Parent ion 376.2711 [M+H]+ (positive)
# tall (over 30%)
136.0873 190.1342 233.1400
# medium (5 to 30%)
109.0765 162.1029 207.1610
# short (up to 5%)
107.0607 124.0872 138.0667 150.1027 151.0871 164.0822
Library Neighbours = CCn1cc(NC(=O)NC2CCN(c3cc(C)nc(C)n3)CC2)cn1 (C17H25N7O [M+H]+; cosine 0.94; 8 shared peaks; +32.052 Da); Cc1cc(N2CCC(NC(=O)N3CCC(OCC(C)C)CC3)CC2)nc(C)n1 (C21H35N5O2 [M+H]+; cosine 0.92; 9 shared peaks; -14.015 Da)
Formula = C20H33N5O2
Fragments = 233.1400 C12H17N4O+; 207.1610 C11H19N4+; 190.1342 C11H16N3+; 162.1029 C9H12N3+; 136.0873 C7H10N3+
Groups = urea; piperidine; pyrimidine
Name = 1-[1-(2,6-dimethylpyrimidin-4-yl)piperidin-4-yl]-3-(2,2,5,5-tetramethyloxolan-3-yl)urea
Smiles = Cc1cc(N2CCC(NC(=O)NC3CC(C)(C)OC3(C)C)CC2)nc(C)n1
Instrument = Bruker timsTOF Pro 2
Collision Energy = 60 eV
Ccs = 206.1
